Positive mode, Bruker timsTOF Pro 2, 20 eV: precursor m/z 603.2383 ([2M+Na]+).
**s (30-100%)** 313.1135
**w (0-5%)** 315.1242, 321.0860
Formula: C13H17F3N2O2. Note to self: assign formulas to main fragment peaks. 313.1135 C13H17F3N2NaO2+.
